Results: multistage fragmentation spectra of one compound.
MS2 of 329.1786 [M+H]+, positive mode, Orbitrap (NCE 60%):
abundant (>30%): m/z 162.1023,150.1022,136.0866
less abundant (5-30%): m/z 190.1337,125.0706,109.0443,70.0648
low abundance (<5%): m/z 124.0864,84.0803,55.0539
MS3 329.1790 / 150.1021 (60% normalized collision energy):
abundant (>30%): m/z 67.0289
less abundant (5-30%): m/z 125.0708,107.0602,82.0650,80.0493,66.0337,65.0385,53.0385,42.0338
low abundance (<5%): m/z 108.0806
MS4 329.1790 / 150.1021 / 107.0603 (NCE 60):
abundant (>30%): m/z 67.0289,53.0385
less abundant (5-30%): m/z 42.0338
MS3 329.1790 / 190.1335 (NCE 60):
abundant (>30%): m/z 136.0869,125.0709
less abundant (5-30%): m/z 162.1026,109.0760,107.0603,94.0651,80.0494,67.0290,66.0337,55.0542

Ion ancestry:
C18H25N4S+, minus C10H13NS gives C8H12N3+, minus C2H5N gives C6H7N2+
C18H25N4S+, minus C7H9NS gives C11H16N3+
1. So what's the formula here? C18H24N4S
2. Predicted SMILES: Cc1cc(C)nc(N2CCC(N3CCc4sccc4C3)CC2)n1
